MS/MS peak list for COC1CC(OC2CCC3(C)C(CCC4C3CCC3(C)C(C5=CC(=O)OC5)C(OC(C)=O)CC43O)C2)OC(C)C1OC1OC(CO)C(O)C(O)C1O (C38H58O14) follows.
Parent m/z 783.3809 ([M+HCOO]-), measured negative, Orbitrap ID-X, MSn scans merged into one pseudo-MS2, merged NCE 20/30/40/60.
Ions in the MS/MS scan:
strong (>30%): 59.0135 [C2H3O2-] 161.0452 [C6H9O5-]
medium (5-30%): 55.0188 [C3H3O-] 71.0136 [C3H3O2-] 73.0293 [C3H5O2-] 85.0294 [C4H5O2-] 101.0242 [C4H5O3-] 113.0243 [C5H5O3-]
